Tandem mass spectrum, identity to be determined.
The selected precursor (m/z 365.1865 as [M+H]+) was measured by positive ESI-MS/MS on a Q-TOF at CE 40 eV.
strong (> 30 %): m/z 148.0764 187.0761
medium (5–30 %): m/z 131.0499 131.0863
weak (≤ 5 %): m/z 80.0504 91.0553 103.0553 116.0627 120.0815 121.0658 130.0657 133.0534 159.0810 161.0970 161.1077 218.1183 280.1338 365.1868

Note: [M+H]+ assumed; M = 365.1865 - 1.0073 = 364.1792 Da.
My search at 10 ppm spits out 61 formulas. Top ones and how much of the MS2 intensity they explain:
C15H24N8OS -0.4 ppm, 100%
C22H24N2O3 +1.5 ppm, 100%
C17H25ClN6O +3.8 ppm, 100%
C16H25N6O2P +4.3 ppm, 100%
C15H21FN8O2 +5.7 ppm, 100%
Parsimony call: C22H24N2O3 (+1.5 ppm, RDBE 12) beats C15H24N8OS, which covers the fragments equally but needs more heteroatom kinds.
Consistent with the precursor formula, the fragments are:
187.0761 C12H11O2+, loss of C10H14N2O
148.0764 C9H10NO+, loss of C13H15NO2
131.0863 C10H11+, loss of C12H14N2O3
131.0499 C9H7O+, loss of C13H18N2O2
130.0657 C9H8N+, loss of C13H17NO3
For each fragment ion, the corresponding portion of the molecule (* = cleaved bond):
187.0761 *C(=O)c1oc2c(C)ccc(C)c2c1C
148.0764 *C1CCOC1c1cccnc1
In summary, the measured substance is c1(C)ccc(C)c2oc(C(=O)N(C)C3CCOC3c3cccnc3)c(C)c12, of composition C22H24N2O3.
Stereoisomers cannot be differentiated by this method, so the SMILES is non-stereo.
